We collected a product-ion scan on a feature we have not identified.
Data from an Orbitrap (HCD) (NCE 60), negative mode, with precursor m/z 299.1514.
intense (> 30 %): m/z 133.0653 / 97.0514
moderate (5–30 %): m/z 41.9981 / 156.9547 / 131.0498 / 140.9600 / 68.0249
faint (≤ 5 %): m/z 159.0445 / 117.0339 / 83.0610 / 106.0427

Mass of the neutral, [M-H]- basis: 299.1514 + 1.0073 = 300.1587 Da
Mass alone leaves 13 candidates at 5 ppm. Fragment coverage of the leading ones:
C16H20N4O2 +0.2 ppm, 93%
C8H22ClFN8O -0.8 ppm, 69%
C13H21FN4O3 -3.6 ppm, 91%
C16H20N4O2 (+0.2 ppm, RDBE 9) gives the best fit to the product ions.
Fragment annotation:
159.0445 C10H7O2-, loss of C6H12N4
133.0653 C9H9O-, loss of C7H10N4O
131.0498 C9H7O-, loss of C7H12N4O
97.0514 C3H5N4-, loss of C13H14O2
68.0249 C2H2N3-, loss of C14H17NO2
41.9981 CNO-, loss of C15H19N3O; cyanate
Name: N-{[4-(propan-2-yl)-4H-1,2,4-triazol-3-yl]methyl}-3,4-dihydro-2H-1-benzopyran-4-carboxamide; Formula: C16H20N4O2; SMILES: CC(C)n1cnnc1CNC(=O)C1CCOc2ccccc21
